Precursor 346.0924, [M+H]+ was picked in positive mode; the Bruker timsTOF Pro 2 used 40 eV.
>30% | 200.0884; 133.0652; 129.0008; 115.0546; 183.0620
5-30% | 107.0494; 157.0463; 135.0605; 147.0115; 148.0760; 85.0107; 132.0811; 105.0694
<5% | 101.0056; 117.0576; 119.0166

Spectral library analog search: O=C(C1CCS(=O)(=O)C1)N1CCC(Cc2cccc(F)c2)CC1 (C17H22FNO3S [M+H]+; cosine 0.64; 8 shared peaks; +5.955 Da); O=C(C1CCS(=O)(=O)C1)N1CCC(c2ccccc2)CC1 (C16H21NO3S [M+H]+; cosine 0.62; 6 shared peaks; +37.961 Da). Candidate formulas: C15H17F2NO4S (+1.4 ppm), C14H15N7S2 (+6.1 ppm), C21H15NO2S (+8.0 ppm), C9H18Cl2FN7O2 (-9.2 ppm); 84 CHNOPSFCl formulas within 10 ppm. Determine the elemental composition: C15H17F2NO4S. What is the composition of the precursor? C15H18F2NO4S+. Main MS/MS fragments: 200.0884 C10H12F2NO+, 183.0620 C10H9F2O+, 133.0652 C9H9O+, 129.0008 C5H5O2S+, 115.0546 C9H7+. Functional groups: amide; sulfone; benzene ring. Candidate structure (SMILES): O=C(NC1CC1c1ccc(OC(F)F)cc1)C1CCS(=O)(=O)C1.
